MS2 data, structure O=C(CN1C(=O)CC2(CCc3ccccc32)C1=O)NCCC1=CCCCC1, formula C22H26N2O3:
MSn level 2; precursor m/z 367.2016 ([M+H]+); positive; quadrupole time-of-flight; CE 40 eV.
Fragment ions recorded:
Strong [over 30%]: 186.0922
Medium [5 to 30%]: 109.1018, 129.0705, 143.0862, 157.0658, 214.0876
Weak [up to 5%]: 67.0548, 81.0704, 128.0630, 242.0823
